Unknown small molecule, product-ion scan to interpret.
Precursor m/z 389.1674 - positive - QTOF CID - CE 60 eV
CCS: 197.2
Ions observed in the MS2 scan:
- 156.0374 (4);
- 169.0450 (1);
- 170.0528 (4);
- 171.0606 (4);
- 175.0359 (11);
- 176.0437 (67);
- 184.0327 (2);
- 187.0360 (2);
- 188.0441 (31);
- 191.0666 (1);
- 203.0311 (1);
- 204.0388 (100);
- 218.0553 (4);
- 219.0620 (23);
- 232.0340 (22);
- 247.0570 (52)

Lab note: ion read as [M+H]+, so M = 389.1674 - 1.0073 = 388.1601 Da.
Formula: C21H22F2N2O3, +0.7 ppm, RDBE 11 (one of 111 candidates at 10 ppm).
Fragment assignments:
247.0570 C14H9F2O2+, loss of C7H14N2O
232.0340 C13H6F2O2+, loss of C8H17N2O
219.0620 C13H9F2O+, loss of C8H14N2O2
218.0553 C13H8F2O+, loss of C8H15N2O2
204.0388 C12H6F2O+, loss of C9H17N2O2
188.0441 C12H6F2+, loss of C9H17N2O3
176.0437 C11H6F2+, loss of C10H17N2O3
175.0359 C11H5F2+, loss of C10H18N2O3
171.0606 C12H8F+, loss of C9H15FN2O3
Fragment-to-structure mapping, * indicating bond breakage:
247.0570 *C(=O)c1ccc(-c2ccc(OC)cc2F)cc1F
232.0340 *Oc1ccc(-c2ccc(C(*)=O)c(F)c2)c(F)c1
219.0620 *c1ccc(-c2ccc(OC)cc2F)cc1F
218.0553 *c1ccc(-c2ccc(OC)cc2F)cc1F
The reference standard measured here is N-(1-{2',3-difluoro-4'-methoxy-[1,1'-biphenyl]-4-carbonyl}piperidin-4-yl)acetamide, C21H22F2N2O3, COc1ccc(-c2ccc(C(=O)N3CCC(NC(C)=O)CC3)c(F)c2)c(F)c1.
